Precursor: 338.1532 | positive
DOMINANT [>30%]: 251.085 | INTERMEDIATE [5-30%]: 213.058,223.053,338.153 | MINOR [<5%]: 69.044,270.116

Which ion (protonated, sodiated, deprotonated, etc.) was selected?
[M+H]+
Neutral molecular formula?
C16H23N3O3S
Give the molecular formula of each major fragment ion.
270.116 C13H20NO3S+, 213.058 C10H13O3S+
Best-matching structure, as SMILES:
CCOc1ccc(S(=O)(=O)NCCCn2ccnc2)c(C)c1C
Proposed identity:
4-ethoxy-N-[3-(1H-imidazol-1-yl)propyl]-2,3-dimethylbenzene-1-sulfonamide
Instrument:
Orbitrap ID-X
Energy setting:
30% (normalized)
